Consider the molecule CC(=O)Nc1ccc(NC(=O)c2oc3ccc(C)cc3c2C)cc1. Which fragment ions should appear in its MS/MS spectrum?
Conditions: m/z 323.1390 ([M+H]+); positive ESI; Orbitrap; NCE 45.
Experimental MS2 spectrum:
107.060, 27 (C6H7N2+)
117.070, 5 (C9H9+)
119.085, 20 (C9H11+)
147.080, 10 (C10H11O+)
149.071, 6 (C8H9N2O+)
173.060, 100 (C11H9O2+)
177.066, 2 (C9H9N2O2+)
323.139, 2 (C19H19N2O3+)
